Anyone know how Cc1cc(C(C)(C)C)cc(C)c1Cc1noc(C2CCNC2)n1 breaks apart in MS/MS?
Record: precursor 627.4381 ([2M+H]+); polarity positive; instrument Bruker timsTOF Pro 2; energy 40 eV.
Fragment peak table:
[
{314.2234, 100} "C19H28N3O+"
{175.1489, 19} "C13H19+"
{173.1078, 9} "C11H13N2+"
{258.1602, 9} "C15H20N3O+"
{161.1078, 6} "C10H13N2+"
{98.0593, 4}
]
Ion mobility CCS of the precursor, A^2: 253.1
